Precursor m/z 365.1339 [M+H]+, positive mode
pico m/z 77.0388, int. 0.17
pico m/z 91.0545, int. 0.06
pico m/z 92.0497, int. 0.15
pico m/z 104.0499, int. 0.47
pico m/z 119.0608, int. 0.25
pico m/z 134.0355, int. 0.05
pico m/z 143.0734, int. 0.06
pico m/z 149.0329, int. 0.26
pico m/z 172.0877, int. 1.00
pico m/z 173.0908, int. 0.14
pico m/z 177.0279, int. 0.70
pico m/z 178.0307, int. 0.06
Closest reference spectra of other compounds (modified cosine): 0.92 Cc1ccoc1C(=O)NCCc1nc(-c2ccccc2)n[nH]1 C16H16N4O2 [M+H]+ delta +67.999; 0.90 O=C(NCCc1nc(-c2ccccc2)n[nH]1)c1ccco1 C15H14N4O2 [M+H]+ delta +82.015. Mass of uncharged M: 364.1259. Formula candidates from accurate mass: C16H15F3N6O (+1.9 ppm), C16H23F3N2S2 (+3.2 ppm), C14H21FN2O8 (-4.3 ppm); 114 CHNOPSFCl formulas within 10 ppm. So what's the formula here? C16H15F3N6O. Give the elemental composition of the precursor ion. C16H16F3N6O+. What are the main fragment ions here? 177.0279 C6H4F3N2O+, 149.0329 C5H4F3N2+, 77.0388 C6H5+. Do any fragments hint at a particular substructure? 77.0388 = phenyl. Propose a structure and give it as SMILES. n1c(C(=O)NCCc2nc(-c3ccccc3)n[nH]2)c(C(F)(F)F)cn1C. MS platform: Bruker timsTOF Pro 2. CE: 60 eV. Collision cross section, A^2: 178.5.
